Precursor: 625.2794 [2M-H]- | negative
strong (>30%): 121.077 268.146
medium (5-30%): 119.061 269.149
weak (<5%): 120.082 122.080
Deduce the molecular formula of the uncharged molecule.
C17H19N3O3
Formula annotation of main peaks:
268.146 C16H18N3O-; 121.077 C7H9N2-; 120.082 C8H10N-; 119.061 C7H7N2-
What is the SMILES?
CC(C(=O)O)c1cccc(NC(=O)c2cnn3c2CCCC3)c1
Compound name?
2-(3-{4H,5H,6H,7H-pyrazolo[1,5-a]pyridine-3-amido}phenyl)propanoic acid
MS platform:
Bruker timsTOF Pro 2
Which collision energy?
60 eV
Collision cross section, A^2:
239.5
